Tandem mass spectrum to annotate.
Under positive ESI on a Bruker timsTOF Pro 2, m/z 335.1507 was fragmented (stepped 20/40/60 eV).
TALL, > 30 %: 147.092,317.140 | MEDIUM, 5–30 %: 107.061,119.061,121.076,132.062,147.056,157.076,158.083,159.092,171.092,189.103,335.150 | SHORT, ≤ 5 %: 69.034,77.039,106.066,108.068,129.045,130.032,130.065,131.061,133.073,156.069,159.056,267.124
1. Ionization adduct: [M+H]+
2. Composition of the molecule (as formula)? C19H18N4O2
3. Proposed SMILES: CC1CC(=O)Nc2ccccc2N1Cc1nc2ccccc2c(=O)[nH]1
4. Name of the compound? 4-methyl-5-[(4-oxo-3,4-dihydroquinazolin-2-yl)methyl]-2,3,4,5-tetrahydro-1H-1,5-benzodiazepin-2-one
